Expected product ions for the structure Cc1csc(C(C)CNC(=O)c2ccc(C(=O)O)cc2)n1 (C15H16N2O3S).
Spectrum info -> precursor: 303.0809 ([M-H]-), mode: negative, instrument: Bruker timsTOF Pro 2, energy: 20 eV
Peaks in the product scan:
big peaks (> 30 %):
120.0452 [C7H6NO-]	126.0379 [C6H8NS-]	303.0820 [C15H15N2O3S-]
mid-size peaks (5–30 %):
70.9965	187.0877	259.0916 [C14H15N2OS-]
CCS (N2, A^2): 186.3
